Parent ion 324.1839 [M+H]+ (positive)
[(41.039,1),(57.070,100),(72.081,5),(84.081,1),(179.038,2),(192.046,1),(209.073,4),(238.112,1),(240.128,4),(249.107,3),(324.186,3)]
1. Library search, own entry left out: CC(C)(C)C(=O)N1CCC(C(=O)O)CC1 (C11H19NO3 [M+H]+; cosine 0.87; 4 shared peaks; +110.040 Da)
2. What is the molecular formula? C17H26ClN3O
3. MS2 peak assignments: 72.081 C4H10N+; 57.070 C4H9+
4. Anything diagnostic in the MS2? 57.070 = butyl cation
5. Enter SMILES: CCN1CCN(c2c(Cl)cccc2NC(=O)C(C)(C)C)CC1
6. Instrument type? Orbitrap ID-X
7. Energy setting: NCE 45
